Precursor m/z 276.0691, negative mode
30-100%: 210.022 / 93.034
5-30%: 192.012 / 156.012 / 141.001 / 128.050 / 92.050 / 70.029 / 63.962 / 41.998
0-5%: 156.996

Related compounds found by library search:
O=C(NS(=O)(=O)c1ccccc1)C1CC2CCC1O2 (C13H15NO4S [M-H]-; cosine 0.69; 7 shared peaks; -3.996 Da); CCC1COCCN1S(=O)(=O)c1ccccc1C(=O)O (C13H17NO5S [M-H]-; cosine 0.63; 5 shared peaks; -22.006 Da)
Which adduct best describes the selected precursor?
[M-H]-
Enter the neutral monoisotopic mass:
277.0773
What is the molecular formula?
C14H15NO3S
Major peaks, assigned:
210.022 C9H8NO3S-, 156.012 C6H6NO2S-, 141.001 C6H5O2S-, 93.034 C6H5O-, 70.029 C3H4NO-
Structural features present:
amide, sulfonamide, benzene ring
Structural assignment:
O=C(NS(=O)(=O)c1ccccc1)C1CC2C=CC1C2
MS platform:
Orbitrap ID-X
Energy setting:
NCE 60
